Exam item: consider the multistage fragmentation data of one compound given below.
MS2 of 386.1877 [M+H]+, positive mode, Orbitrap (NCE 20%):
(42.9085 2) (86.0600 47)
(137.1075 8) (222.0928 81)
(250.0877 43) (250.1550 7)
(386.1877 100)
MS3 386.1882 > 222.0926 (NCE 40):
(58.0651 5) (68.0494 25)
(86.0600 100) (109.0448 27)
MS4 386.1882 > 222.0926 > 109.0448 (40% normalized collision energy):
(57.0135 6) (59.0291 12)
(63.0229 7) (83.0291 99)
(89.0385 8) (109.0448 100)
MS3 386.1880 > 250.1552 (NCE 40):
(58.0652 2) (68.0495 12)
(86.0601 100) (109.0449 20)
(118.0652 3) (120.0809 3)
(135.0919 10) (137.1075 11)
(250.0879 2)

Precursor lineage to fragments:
C21H25FN3O3+ -(C9H12N2O)-> C12H13FNO2+ -(C5H7NO2)-> C7H6F+
C21H25FN3O3+ -(C8H5FO)-> C13H20N3O2+
FORMULA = C21H24FN3O3
SMILES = CCc1cnccc1CNC(=O)C1CC(O)CN1C(=O)Cc1ccccc1F
